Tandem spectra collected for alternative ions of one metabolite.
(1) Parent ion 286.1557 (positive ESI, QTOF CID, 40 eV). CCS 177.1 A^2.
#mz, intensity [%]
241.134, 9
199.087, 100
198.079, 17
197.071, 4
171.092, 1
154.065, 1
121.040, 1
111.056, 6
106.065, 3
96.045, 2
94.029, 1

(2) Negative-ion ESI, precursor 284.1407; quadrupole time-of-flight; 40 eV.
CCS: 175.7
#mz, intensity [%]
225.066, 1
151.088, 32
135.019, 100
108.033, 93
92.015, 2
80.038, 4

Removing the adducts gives 285.1484 from 286.1557 as [M+H]+, 285.1480 from 284.1407 as [M-H]-.
formula	C16H19N3O2
fragments	from the [M-H]- precursor, 151.088 C8H11N2O-, 135.019 C6H3N2O2-, 108.033 C5H4N2O-, 80.038 C4H4N2-
smiles	C(=O)(Nc1cncc(OCCC)c1)C(N)c1ccccc1
